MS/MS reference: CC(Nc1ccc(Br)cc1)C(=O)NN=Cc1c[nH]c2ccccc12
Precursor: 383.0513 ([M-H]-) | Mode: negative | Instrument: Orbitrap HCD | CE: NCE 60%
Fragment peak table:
(41.9979 16) = CNO-; (65.0137 4) = C3HN2-; (78.9180 17) = Br-; (116.0495 14) = C8H6N-; (141.0446 77) = C9H5N2-; (143.0602 100) = C9H7N2-; (158.0709 2) = C9H8N3-
